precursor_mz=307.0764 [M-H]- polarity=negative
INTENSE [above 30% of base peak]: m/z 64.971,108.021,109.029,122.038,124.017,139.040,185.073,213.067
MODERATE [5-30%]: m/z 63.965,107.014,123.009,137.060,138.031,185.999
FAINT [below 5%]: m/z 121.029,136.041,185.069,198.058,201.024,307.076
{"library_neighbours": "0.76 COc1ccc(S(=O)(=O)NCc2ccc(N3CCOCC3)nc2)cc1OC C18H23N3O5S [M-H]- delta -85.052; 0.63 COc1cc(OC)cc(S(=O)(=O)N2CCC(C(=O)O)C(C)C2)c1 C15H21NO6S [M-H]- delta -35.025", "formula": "C14H16N2O4S", "groups": "methoxy, sulfonamide, benzene ring, pyridine", "smiles": "COc1ccc(S(=O)(=O)NCc2ccncc2)cc1OC", "instrument": "Bruker timsTOF Pro 2", "collision_energy": "40 eV", "ccs": "173.2"}
